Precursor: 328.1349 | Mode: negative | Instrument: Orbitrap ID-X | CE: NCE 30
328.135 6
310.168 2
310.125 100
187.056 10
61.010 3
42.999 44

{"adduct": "[M-H]-", "formula": "C17H20BNO5", "smiles": "O=C(NC(Cc1coc2ccccc12)B(O)O)C1CC2CCC1O2"}
